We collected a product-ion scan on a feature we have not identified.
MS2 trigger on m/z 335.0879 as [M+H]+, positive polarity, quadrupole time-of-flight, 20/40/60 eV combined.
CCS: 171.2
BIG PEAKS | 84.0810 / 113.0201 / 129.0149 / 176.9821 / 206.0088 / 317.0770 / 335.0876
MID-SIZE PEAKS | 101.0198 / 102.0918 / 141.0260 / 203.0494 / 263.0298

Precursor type [M+H]+; M(neutral) = 335.0879 - 1.0073 = 334.0806 Da.
How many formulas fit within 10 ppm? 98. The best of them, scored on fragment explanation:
C11H10F4N6O2 +1.5 ppm, 74%
C15H14N2O7 +1.6 ppm, 70%
C13H16F2N2O4S +2.2 ppm, 100%
C9H15FN8OS2 +3.6 ppm, 63%
C11H10F4N6O2 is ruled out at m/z 176.9821, a fragment that C13H16F2N2O4S explains as C6H3F2O2S+.
C13H16F2N2O4S explains the most fragment signal, so it is taken as the formula (+2.2 ppm, 6 rings plus double bonds).
Candidate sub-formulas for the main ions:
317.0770 C13H15F2N2O3S+, loss of water (H2O)
206.0088 C7H6F2NO2S+, loss of C6H11NO2
176.9821 C6H3F2O2S+, loss of C7H14N2O2
113.0201 C6H3F2+, loss of C7H14N2O4S
84.0810 C5H10N+, loss of C8H7F2NO4S; tetrahydropyridinium (piperidine type)
The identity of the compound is O=C(CNS(=O)(=O)c1c(F)cccc1F)N1CCC(O)CC1, formula C13H16F2N2O4S.
